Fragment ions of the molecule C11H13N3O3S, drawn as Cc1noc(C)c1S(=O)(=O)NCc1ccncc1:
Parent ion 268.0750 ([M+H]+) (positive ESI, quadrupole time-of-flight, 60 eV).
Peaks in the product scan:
1) 78.0345	3.6
2) 79.0426	19.3
3) 80.0502	100.0
4) 93.0580	7.0
5) 107.0612	50.5
